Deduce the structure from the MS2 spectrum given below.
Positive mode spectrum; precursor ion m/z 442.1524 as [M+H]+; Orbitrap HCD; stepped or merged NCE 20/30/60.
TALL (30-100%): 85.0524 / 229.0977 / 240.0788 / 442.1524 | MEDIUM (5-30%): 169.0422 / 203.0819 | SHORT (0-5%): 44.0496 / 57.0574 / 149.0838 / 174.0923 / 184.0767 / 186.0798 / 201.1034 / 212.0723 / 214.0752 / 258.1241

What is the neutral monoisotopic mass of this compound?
441.1455
Which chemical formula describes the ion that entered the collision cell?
C23H25ClN3O4+
Top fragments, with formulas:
240.0788 C12H15ClNO2+; 229.0977 C13H13N2O2+; 203.0819 C11H11N2O2+; 169.0422 C9H10ClO+; 85.0524 C4H7NO+; 44.0496 C2H6N+
Propose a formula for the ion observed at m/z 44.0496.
C2H6N+
Precursor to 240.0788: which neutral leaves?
C11H10N2O2
What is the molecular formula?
C23H24ClN3O4
How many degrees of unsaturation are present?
13
Please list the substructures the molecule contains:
amide, methoxy, benzene ring, aryl chloride
Structure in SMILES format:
COc1ccc(-c2ccc(=O)n(CCNC(=O)COc3cc(C)c(Cl)c(C)c3)n2)cc1
